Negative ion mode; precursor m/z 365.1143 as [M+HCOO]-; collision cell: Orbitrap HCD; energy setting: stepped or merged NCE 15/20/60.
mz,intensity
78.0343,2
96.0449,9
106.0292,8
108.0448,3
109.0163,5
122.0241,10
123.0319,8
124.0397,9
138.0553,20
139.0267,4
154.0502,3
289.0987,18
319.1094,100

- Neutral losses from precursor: CH2O2 (formic acid from the adduct) to 319.1094
- Formula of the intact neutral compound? C16H17FN2O4
- Annotated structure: COc1cn(CC(=O)NCc2ccc(F)cc2)c(CO)cc1=O
